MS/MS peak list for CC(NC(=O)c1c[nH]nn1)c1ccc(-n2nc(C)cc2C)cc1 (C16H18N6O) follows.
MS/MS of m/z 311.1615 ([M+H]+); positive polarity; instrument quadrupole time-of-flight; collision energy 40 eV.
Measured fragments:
over 30%: 199.124 [C13H15N2+]. 5 to 30%: 143.074, 158.097, 159.093 [C10H11N2+], 184.100 [C12H12N2+], 185.108 [C12H13N2+], 242.129 [C14H16N3O+]. up to 5%: 157.089, 168.081 [C12H10N+], 172.104, 173.108 [C11H13N2+], 183.096.
Collision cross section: 184.2
